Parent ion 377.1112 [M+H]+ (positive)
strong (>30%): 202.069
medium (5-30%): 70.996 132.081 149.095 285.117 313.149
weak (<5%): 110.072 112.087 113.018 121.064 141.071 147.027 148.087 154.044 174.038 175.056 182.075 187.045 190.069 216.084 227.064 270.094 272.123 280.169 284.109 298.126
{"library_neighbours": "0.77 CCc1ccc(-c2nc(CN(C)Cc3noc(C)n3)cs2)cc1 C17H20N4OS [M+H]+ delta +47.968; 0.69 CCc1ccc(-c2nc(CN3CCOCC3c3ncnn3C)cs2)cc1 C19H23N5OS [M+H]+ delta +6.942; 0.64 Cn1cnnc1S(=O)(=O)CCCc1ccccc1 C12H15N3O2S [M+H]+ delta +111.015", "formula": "C17H20N4O2S2", "fragments": "202.069 C12H12NS+", "smiles": "CCc1ccc(-c2nc(CS(=O)(=O)c3nnc(C)n3CC)cs2)cc1", "name": "4-ethyl-3-{[2-(4-ethylphenyl)-1,3-thiazol-4-yl]methanesulfonyl}-5-methyl-4H-1,2,4-triazole", "instrument": "Bruker timsTOF Pro 2", "collision_energy": "40 eV", "ccs": "187.4"}
